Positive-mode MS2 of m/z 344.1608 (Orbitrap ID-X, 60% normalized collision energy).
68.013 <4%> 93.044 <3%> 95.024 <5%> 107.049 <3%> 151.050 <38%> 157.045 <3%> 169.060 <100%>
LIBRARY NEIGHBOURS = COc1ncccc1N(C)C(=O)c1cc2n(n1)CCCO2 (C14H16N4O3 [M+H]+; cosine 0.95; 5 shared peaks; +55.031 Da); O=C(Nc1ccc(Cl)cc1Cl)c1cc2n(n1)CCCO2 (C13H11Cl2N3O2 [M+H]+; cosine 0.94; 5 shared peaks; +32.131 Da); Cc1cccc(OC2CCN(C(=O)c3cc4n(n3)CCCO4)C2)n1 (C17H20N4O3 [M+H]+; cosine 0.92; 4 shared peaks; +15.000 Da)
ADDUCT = [M+H]+
CANDIDATE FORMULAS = C18H21N3O4 (+0.9 ppm), C11H21N9O2S (-1.1 ppm), C15H25ClF3NO2 (+2.7 ppm), C17H26ClNO4 (-4.4 ppm); 26 CHNOPSFCl formulas within 5 ppm
FORMULA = C18H21N3O4
FRAGMENTS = 151.050 C7H7N2O2+; 95.024 C4H3N2O+
SMILES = c12cc(C(=O)Nc3ccc(C(=O)OCCCC)cc3)nn1CCCO2
